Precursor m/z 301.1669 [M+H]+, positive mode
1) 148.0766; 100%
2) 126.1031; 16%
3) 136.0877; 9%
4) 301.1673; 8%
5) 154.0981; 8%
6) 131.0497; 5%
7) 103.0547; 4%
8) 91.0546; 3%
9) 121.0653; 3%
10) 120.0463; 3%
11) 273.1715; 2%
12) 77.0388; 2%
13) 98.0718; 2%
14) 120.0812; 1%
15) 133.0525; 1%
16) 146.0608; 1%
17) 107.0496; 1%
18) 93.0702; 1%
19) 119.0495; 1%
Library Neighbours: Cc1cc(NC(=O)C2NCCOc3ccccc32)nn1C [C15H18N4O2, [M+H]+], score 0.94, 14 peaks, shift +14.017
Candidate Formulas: C9H20N10S (+1.0 ppm), C16H20N4O2 (+3.3 ppm), C11H18F2N8 (-8.7 ppm); 24 CHNOPSFCl formulas within 10 ppm
Formula: C16H20N4O2
Fragments: 148.0766 C9H10NO+, 136.0877 C7H10N3+, 126.1031 C6H12N3+
Smiles: CCc1cc(NC(=O)C2NCCOc3ccccc32)nn1C
Name: N-(5-ethyl-1-methyl-1H-pyrazol-3-yl)-2,3,4,5-tetrahydro-1,4-benzoxazepine-5-carboxamide
Instrument: Bruker timsTOF Pro 2
Collision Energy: 20/40/60 eV combined
